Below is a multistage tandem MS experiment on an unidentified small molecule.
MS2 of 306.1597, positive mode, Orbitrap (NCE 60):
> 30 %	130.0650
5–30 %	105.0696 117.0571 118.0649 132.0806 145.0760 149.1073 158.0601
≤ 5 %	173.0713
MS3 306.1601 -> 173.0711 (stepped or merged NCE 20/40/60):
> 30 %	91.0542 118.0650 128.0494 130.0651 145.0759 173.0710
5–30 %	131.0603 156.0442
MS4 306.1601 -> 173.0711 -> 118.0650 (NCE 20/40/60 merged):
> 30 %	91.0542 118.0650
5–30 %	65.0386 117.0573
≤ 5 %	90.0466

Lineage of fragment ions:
C19H20N3O+ -(C9H11N)-> C10H9N2O+ -(C2HNO)-> C8H8N+
{"adduct": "[M+H]+", "formula": "C19H19N3O", "smiles": "Cc1ccc(C=NNC(=O)Cc2c[nH]c3ccccc23)c(C)c1"}
